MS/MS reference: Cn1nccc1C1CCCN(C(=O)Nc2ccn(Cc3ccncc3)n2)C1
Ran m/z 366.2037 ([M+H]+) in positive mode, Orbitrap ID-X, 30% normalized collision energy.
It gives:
strong (>30%): 166.1340 [C9H16N3+] 192.1133 [C10H14N3O+] 201.0772 [C10H9N4O+]
medium (5-30%): 70.0651 [C4H8N+] 122.0350 [C5H4N3O+] 175.0981 [C9H11N4+]
weak (<5%): 80.0495 [C5H6N+] 92.0497 [C6H6N+] 97.0761 [C5H9N2+] 123.0554 [C6H7N2O+] 158.0714 [C9H8N3+] 366.2031 [C19H24N7O+]
